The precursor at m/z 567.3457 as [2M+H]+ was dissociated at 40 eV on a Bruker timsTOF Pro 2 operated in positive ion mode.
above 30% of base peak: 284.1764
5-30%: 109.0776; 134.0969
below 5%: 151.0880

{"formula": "C17H21N3O", "fragments": "284.1764 C17H22N3O+; 151.0880 C8H11N2O+; 134.0969 C9H12N+; 109.0776 C6H9N2+", "smiles": "Cc1n[nH]c(C)c1CCC(=O)N1CCc2ccccc2C1"}
